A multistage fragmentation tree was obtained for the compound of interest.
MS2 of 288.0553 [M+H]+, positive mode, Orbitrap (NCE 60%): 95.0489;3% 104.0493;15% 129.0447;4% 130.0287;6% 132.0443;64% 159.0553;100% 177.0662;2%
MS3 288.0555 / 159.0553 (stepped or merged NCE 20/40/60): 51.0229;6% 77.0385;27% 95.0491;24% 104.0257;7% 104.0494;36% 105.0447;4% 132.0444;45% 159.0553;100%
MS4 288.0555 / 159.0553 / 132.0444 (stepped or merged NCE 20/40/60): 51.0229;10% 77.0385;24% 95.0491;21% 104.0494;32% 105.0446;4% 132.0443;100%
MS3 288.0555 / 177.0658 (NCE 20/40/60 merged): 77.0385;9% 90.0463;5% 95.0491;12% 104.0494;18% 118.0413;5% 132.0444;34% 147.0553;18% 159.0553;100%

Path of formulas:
C12H10N5O2S+, minus C3H3N3OS gives C9H7N2O+, minus CHN gives C8H6NO+
FORMULA: C12H9N5O2S
SMILES: O=C(Cn1ncc2ccccc2c1=O)Nc1nncs1
